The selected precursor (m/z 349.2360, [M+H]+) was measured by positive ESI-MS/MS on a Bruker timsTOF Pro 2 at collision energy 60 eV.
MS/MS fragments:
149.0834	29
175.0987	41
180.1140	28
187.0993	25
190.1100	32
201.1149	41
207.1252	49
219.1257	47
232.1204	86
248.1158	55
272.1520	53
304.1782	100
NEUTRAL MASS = 348.2274
PRECURSOR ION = C17H29N6O2+
FRAGMENTS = 304.1782 C15H22N5O2+, 248.1158 C11H14N5O2+, 232.1204 C11H14N5O+
NEUTRAL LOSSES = C2H7N (dimethylamine or ethylamine) to 304.1782
FORMULA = C17H28N6O2
RDBE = 7
GROUPS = lactam, methoxy, tertiary amine, aniline nitrogen, pyrrolidine, pyrimidine
SMILES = COC1CC(CN(C)C)N(c2cc(N3CCNC(=O)CC3)ncn2)C1
